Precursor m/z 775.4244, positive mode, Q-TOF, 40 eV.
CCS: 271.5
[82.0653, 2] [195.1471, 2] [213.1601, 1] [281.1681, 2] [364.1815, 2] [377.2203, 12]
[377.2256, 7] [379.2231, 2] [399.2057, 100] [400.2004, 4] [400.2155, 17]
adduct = [2M+Na]+
formula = C21H29FN2O3
precursor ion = C42H58F2N4NaO6+
fragments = 399.2057 C21H29FN2NaO3+
smiles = CC(CC(=O)N1CCC(O)(CNC(=O)CC2(C)CC2)C1)c1cccc(F)c1
